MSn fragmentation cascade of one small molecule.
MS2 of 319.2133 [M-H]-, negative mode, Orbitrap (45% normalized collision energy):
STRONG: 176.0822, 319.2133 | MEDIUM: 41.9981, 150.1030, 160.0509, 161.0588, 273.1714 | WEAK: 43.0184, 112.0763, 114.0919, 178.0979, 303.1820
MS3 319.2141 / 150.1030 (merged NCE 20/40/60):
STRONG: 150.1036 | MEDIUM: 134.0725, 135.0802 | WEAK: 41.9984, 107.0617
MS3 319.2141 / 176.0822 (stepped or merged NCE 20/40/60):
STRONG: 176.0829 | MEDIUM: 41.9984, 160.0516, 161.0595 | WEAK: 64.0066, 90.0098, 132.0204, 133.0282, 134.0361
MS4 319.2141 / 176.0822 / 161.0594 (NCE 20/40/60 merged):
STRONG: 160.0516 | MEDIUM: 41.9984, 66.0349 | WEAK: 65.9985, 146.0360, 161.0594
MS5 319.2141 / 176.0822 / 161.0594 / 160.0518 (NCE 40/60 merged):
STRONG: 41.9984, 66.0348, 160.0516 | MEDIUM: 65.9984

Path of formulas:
C17H27N4O2-, minus C9H15NO2 gives C8H12N3-
C17H27N4O2-, minus C8H17NO gives C9H10N3O-, minus CH3 gives C8H7N3O-, minus H gives C8H6N3O-
Formula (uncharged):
C17H28N4O2
Any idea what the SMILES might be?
CCOCC1CCCN(C(=O)Nc2cnc(C(C)(C)C)nc2)C1
Record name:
N-(2-tert-butylpyrimidin-5-yl)-3-(ethoxymethyl)piperidine-1-carboxamide
